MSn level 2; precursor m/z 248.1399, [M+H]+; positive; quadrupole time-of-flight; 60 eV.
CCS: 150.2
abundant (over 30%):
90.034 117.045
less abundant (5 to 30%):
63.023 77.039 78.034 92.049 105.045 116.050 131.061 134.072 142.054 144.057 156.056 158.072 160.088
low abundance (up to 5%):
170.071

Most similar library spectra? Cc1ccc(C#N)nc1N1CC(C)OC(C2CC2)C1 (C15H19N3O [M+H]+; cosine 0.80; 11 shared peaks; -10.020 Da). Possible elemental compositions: C13H17N3O2 (+2.2 ppm), C11H22NO3P (-4.5 ppm), C8H18ClN7 (+5.7 ppm), C8H17F4N3O (+7.5 ppm); 6 CHNOPSFCl formulas within 10 ppm. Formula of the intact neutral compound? C13H17N3O2. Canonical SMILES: COCC1CN(c2nc(C#N)ccc2C)CCO1.
